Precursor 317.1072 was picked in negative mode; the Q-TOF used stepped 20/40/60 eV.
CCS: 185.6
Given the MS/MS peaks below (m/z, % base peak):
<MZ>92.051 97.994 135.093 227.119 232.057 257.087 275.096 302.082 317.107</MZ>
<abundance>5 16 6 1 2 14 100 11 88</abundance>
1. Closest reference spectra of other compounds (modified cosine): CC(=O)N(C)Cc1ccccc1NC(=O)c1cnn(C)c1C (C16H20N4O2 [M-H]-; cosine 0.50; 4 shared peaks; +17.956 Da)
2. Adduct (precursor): [M-H]-
3. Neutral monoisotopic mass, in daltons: 318.1150
4. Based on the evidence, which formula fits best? C15H18N4O2S
5. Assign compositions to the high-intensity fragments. 302.082 C14H14N4O2S-, 275.096 C13H15N4OS-, 257.087 C13H13N4S-
6. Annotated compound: N-(2-{[2-(methylsulfanyl)-1-phenyl-1H-imidazol-5-yl]formamido}ethyl)acetamide
7. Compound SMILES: CSc1ncc(C(=O)NCCNC(C)=O)n1-c1ccccc1
